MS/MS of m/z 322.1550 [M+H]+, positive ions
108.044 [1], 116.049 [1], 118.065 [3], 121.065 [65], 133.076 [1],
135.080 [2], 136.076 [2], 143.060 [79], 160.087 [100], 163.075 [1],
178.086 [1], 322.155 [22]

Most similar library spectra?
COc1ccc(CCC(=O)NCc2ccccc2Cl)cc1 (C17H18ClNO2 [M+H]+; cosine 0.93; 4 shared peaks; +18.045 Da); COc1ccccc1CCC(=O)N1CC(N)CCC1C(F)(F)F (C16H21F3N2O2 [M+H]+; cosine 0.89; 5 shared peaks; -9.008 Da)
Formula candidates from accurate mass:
C19H19N3O2 (0.0 ppm), C11H20F5N3O2 (+0.5 ppm), C14H22F3N3S (-2.9 ppm), C16H20FN3O3 (-3.6 ppm); 17 CHNOPSFCl formulas within 5 ppm
Provide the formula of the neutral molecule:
C19H19N3O2
Annotate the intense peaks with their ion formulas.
160.087 C9H10N3+; 143.060 C9H7N2+; 121.065 C8H9O+
Elucidated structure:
COc1ccc(CCC(=O)NN=Cc2c[nH]c3ccccc23)cc1
Instrument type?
Orbitrap ID-X
Which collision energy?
NCE 30%
